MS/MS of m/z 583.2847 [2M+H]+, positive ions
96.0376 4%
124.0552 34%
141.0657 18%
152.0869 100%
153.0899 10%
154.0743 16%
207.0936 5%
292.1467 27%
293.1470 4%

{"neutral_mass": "291.1383", "formula": "C15H18FN3O2", "fragments": "152.0869 C9H11FN+; 141.0657 C6H9N2O2+; 124.0552 C7H7FN+", "smiles": "CCN(Cc1cc(=O)n(C)c(=O)n1C)c1ccc(F)cc1", "instrument": "Bruker timsTOF Pro 2", "collision_energy": "60 eV", "ccs": "215.7"}
